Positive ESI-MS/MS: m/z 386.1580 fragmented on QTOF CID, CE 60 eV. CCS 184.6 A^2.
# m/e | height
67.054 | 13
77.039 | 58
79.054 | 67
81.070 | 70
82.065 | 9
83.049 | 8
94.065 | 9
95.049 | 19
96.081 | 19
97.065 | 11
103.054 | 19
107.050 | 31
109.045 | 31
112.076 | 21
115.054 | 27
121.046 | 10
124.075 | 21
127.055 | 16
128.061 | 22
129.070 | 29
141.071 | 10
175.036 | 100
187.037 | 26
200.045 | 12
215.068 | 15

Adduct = [M+H]+
Formula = C19H22F3NO4
Fragments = 175.036 C8H6F3O+; 81.070 C6H9+; 79.054 C6H7+
Smiles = O=C(NC1(c2cccc(OC(F)(F)F)c2)CCOCC1)C1CC12CCOC2
